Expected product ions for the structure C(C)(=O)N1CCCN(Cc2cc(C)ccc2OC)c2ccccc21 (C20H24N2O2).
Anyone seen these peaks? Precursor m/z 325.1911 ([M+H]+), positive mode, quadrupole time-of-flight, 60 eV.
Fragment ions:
+++ > 30 %: 77.039 [C6H5+]; 79.055 [C6H7+]; 103.055 [C8H7+]; 105.070 [C8H9+]. + ≤ 5 %: 91.055 [C7H7+]; 107.086 [C8H11+]; 135.081 [C9H11O+].
CCS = 174.7
